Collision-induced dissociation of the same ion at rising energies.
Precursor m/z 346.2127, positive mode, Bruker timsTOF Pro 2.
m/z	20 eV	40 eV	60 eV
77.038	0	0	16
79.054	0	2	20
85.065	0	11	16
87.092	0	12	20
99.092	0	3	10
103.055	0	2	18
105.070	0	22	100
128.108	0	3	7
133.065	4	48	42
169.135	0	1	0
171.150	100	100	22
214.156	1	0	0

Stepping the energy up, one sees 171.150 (C9H19N2O+) lose its lead to 105.070 (C8H9+).
In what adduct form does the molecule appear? [M+H]+. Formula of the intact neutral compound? C19H27N3O3. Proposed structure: c1cccc2c1C(NC(=O)N1CCN(CC3CCCO3)CC1)CCO2.
